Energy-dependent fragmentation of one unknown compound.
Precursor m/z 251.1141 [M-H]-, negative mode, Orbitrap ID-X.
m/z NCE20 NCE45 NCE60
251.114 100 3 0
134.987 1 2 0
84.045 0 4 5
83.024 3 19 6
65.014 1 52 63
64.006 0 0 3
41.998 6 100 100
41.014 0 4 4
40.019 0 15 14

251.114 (C11H15N4O3-) is most intense at low collision energy but is overtaken by 41.998 (CNO-) at high collision energy.
Question: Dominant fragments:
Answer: 41.998 CNO-; 40.019 C2H2N-
Question: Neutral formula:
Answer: C11H16N4O3
Question: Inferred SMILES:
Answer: O=C1CC(C(=O)NCCCN2CCCC2=O)=NN1
